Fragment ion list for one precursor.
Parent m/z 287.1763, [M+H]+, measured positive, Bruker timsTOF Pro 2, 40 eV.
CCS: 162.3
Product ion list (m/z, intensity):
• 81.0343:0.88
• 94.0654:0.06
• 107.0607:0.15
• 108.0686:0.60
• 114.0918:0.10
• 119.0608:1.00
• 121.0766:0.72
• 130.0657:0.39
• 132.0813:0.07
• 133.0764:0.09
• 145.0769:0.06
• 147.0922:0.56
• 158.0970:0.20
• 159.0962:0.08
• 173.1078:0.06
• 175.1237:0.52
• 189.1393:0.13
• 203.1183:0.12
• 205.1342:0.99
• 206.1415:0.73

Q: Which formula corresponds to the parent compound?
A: C17H22N2O2
Q: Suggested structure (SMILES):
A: OCC1CCN(c2ccccc2NCc2ccco2)CC1
